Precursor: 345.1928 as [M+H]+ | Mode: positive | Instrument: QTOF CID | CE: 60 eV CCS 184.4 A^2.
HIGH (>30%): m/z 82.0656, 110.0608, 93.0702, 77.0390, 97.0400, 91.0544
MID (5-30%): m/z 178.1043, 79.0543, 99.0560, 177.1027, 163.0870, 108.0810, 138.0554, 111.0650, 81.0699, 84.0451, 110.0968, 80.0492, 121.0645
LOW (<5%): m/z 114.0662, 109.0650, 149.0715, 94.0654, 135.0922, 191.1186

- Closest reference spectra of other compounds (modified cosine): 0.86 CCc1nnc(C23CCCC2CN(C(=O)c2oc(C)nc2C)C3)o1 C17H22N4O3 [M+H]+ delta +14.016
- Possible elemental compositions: C11H30ClN6O2P (-0.3 ppm), C17H32Cl2F2 (+1.8 ppm), C18H24N4O3 (+2.0 ppm), C15H31ClF2N2S (-2.7 ppm), C13H25ClN8O (+4.5 ppm); 43 CHNOPSFCl formulas within 10 ppm
- Determine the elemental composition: C18H24N4O3
- What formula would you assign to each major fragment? 177.1027 C10H13N2O+; 110.0608 C6H8NO+; 99.0560 C4H7N2O+; 97.0400 C4H5N2O+; 93.0702 C7H9+; 91.0544 C7H7+; 82.0656 C5H8N+; 79.0543 C6H7+
- Structure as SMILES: CCc1nnc(C23CCCC2CN(C(=O)c2oc(CC)nc2C)C3)o1
